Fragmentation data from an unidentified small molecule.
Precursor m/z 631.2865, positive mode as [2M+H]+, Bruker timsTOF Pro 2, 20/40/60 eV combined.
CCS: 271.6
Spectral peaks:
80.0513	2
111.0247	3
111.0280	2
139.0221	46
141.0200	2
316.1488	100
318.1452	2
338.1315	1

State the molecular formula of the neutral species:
C17H21N3OS
Structure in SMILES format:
Cc1cc(C(=O)N2CCN(Cc3ccncc3)CC2)c(C)s1
